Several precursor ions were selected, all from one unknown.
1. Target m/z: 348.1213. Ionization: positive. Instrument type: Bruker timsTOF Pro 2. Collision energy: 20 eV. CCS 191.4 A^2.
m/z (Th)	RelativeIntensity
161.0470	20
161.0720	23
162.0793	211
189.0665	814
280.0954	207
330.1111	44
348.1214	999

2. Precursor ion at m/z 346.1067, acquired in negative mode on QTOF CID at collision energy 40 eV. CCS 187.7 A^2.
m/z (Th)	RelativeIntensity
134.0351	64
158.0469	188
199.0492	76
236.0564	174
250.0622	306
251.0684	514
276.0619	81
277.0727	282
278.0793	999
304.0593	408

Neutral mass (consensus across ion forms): 347.1140 from 348.1213 as [M+H]+, 347.1140 from 346.1067 as [M-H]-
formula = C17H13N7O2
fragments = from the [M-H]- precursor, 304.0593 C14H6N7O2-, 278.0793 C13H8N7O-, 276.0619 C13H6N7O-, 158.0469 C7H4N5-
smiles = O=C(Nc1cc(-c2nc(-c3cnc4cnccn34)no2)ccn1)C1CC1
name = N-[4-(3-{imidazo[1,2-a]pyrazin-3-yl}-1,2,4-oxadiazol-5-yl)pyridin-2-yl]cyclopropanecarboxamide
